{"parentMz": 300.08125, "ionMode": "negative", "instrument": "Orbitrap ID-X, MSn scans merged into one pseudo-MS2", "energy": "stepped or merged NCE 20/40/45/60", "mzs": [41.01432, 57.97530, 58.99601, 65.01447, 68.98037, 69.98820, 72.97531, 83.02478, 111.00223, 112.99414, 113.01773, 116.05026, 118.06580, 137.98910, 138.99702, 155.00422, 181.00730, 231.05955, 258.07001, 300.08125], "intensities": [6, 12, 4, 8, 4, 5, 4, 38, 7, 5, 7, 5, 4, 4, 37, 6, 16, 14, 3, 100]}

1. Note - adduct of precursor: [M-H]-
2. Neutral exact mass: 301.0885
3. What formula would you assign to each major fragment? 231.05955 C12H11N2OS-, 181.00730 C7H5N2O2S-, 138.99702 C5H3N2OS-, 137.98910 C5H2N2OS-, 116.05026 C8H6N-, 113.01773 C4H5N2S-, 111.00223 C4H3N2S-, 68.98037 C3HS-
4. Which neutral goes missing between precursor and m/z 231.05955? C3H3NO
5. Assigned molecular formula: C15H15N3O2S
6. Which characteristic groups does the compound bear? amide; benzene ring; thiazole
7. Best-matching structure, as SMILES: CC(=O)Nc1nc(CC(=O)N2CCc3ccccc32)cs1
